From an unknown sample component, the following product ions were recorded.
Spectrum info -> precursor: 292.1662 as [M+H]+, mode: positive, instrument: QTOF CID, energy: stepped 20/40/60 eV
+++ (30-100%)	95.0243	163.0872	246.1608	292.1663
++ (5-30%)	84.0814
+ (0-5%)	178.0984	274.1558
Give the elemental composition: C15H21N3O3
Structure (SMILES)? O=C(O)C1CCCCN1C(=O)c1ccn(C2CCCC2)n1
